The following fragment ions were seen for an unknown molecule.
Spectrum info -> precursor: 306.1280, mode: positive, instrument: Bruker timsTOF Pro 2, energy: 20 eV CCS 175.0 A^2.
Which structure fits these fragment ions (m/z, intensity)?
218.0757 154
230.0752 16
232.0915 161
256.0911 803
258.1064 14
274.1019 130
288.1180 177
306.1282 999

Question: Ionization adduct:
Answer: [M+H]+
Question: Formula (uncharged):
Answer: C15H19N3O2S
Question: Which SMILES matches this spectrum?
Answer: COCC(O)CSc1n[nH]c(-c2ccc3c(c2)CCC3)n1
Question: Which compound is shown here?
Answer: (2R)-1-{[5-(2,3-dihydro-1H-inden-5-yl)-1H-1,2,4-triazol-3-yl]sulfanyl}-3-methoxypropan-2-ol
